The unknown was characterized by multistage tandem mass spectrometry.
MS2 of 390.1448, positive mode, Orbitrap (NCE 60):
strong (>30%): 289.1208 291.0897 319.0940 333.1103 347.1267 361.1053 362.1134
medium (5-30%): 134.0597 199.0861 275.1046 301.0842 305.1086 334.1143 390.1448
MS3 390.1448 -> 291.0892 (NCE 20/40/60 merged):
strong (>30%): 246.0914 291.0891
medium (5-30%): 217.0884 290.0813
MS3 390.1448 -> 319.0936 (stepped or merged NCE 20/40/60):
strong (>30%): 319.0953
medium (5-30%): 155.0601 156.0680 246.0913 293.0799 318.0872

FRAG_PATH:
C22H20N3O4+ -(C4H7O)-> C18H13N3O3+
What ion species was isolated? [M+H]+. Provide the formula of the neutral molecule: C22H19N3O4. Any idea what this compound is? 3-(4-ethoxyphenyl)-6-(3-methoxyphenyl)-1H-pyrazolo[3,4-b]pyridine-4-carboxylic acid. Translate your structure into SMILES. CCOc1ccc(-c2[nH]nc3nc(-c4cccc(OC)c4)cc(C(=O)O)c23)cc1.
